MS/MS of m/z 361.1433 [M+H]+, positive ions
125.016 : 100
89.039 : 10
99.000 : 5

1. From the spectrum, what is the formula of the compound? C18H21ClN4O2
2. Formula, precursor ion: C18H22ClN4O2+
3. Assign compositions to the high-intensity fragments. 125.016 C7H6Cl+, 89.039 C7H5+
4. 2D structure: COc1ccc(C(=O)NC2CCN(Cc3ccc(Cl)cc3)CC2)nn1
5. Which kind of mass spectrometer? Bruker timsTOF Pro 2
6. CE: 60 eV
7. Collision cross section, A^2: 188.1
